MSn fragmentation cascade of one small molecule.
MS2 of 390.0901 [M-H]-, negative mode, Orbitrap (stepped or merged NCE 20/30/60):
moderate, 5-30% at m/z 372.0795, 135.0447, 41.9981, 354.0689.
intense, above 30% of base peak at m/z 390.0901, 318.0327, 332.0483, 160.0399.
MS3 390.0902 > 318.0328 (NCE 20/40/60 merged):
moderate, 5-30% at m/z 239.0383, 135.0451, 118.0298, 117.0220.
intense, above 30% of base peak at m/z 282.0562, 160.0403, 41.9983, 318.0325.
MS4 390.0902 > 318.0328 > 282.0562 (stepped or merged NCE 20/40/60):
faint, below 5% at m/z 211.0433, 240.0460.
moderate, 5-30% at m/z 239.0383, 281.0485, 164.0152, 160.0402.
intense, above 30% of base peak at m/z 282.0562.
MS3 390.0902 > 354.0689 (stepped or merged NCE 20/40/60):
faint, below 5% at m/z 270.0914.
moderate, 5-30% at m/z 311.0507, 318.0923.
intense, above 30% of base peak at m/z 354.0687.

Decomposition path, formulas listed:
C20H18ClFNO4- -(CH9FO2)-> C19H9ClNO2- -(ClH)-> C19H8NO2-
C20H18ClFNO4- -(H4O2)-> C20H14ClFNO2-
Formula	C20H19ClFNO4
Class	Organoheterocyclic compounds > Benzopyrans > 1-benzopyrans
Smiles	CC(=O)c1ccc2c(c1)C(NC(=O)c1ccc(F)c(Cl)c1)C(O)C(C)(C)O2
Name	Tonabersat
